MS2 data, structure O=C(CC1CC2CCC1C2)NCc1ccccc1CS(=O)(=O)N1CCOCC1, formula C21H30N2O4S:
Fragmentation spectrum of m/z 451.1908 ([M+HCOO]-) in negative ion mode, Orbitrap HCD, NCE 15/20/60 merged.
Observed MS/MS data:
44.9977 100;
63.9620 15;
64.9698 13;
150.0225 12;
152.1074 3;
318.1168 2;
405.1856 39;
451.1912 4
